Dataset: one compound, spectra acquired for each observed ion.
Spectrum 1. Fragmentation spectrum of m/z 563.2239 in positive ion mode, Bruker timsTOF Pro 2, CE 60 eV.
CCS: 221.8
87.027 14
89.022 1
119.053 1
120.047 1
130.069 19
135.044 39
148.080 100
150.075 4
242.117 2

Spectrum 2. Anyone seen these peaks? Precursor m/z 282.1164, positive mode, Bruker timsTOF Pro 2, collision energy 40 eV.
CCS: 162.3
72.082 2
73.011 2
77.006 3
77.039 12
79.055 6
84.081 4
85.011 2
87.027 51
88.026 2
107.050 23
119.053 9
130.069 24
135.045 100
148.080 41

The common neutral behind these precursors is 281.1083 from 563.2239 as [2M+H]+; 281.1091 from 282.1164 as [M+H]+.
Question: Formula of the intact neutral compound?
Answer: C14H19NO3S
Question: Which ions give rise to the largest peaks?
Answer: from the [2M+H]+ precursor, 148.080 C6H14NOS+, 135.044 C8H7O2+, 130.069 C6H12NS+, 87.027 C4H7S+
Question: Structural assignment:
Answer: Cc1ccc(O)c(C(=O)N2CCS(=O)CCC2C)c1
